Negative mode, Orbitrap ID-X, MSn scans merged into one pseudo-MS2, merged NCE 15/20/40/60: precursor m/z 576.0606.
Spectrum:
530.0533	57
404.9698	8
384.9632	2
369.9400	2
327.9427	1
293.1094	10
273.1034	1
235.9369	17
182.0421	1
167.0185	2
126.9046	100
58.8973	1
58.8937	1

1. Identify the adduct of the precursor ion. [M+HCOO]-
2. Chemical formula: C21H21F3IN3O2
3. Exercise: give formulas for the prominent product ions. 530.0533 C21H20F3IN3O2-, 235.9369 C6H4FIN-, 126.9046 I-
4. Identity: Cobimetinib
5. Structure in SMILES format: c1(F)c(F)ccc(C(=O)N2CC(O)(C3CCCCN3)C2)c1Nc1ccc(I)cc1F
